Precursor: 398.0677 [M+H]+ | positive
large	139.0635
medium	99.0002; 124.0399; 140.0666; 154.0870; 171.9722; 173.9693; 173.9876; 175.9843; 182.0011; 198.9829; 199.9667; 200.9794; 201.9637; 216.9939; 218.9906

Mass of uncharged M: 397.0596. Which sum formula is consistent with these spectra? C17H17Cl2N3O4. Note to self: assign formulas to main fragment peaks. 216.9939 C8H7Cl2N2O+; 199.9667 C8H4Cl2NO+; 173.9876 C7H6Cl2N+; 171.9722 C7H4Cl2N+; 154.0870 C8H12NO2+. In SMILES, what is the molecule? COc1ccc(OC)c(NC(=O)CNc2cc(C(N)=O)c(Cl)cc2Cl)c1. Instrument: Bruker timsTOF Pro 2. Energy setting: 60 eV. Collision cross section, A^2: 187.2.
